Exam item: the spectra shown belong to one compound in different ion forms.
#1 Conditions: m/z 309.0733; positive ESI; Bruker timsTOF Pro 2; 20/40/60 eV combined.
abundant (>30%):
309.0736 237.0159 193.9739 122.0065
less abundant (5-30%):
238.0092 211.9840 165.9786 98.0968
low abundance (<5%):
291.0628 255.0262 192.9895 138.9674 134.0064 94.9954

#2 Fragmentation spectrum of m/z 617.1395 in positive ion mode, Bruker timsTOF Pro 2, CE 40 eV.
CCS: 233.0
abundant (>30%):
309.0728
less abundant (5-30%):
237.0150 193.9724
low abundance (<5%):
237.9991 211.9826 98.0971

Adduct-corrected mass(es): 308.0660 from 309.0733 as [M+H]+; 308.0661 from 617.1395 as [2M+H]+.
Question: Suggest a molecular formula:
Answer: C14H16N2O2S2
Question: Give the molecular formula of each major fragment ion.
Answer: from the [2M+H]+ precursor, 309.0728 C14H17N2O2S2+, 237.9991 C10H8NO2S2+, 237.0150 C10H9N2OS2+
Question: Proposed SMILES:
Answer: C1COC(CC)CN1C(=O)c1csc(-c2cccs2)n1
